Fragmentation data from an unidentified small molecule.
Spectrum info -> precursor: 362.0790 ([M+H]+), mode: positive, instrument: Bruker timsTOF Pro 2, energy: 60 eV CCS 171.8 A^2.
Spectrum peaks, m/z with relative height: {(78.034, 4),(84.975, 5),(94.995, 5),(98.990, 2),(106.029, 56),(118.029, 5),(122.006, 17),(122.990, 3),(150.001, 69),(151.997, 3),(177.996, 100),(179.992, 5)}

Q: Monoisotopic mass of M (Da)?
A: 361.0708
Q: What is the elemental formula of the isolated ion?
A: C14H15F3N3O3S+
Q: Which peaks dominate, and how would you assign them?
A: 177.996 C8H4NO2S+, 150.001 C7H4NOS+, 122.006 C6H4NS+
Q: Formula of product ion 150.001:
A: C7H4NOS+
Q: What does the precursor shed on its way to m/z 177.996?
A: C6H11F3N2O
Q: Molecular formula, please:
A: C14H14F3N3O3S
Q: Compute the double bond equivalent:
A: 8
Q: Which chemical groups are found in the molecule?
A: amide, furan, thiazole, trifluoromethyl
Q: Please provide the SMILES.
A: CN(C)C(=O)CN(CC(F)(F)F)C(=O)c1csc(-c2ccoc2)n1
Q: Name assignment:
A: 2-{1-[2-(furan-3-yl)-1,3-thiazol-4-yl]-N-(2,2,2-trifluoroethyl)formamido}-N,N-dimethylacetamide
